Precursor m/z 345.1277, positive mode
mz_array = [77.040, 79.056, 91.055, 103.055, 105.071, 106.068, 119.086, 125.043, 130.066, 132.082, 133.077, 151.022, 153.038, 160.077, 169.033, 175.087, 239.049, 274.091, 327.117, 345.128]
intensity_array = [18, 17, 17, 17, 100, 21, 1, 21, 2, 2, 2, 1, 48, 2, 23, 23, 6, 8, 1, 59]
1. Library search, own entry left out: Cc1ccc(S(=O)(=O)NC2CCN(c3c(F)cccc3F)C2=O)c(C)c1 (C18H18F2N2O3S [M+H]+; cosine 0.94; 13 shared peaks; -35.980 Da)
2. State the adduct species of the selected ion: [M+H]+
3. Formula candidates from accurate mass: C18H17F5O (+1.4 ppm), C18H20N2O3S (+2.8 ppm), C12H22F2N2O5S (-3.9 ppm), C21H16F4 (+4.7 ppm); 82 CHNOPSFCl formulas within 10 ppm
4. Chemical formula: C18H20N2O3S
5. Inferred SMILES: Cc1ccc(S(=O)(=O)NC2CCN(c3ccccc3)C2=O)c(C)c1
6. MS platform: Bruker timsTOF Pro 2
7. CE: stepped 20/40/60 eV
8. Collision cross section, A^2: 181.7
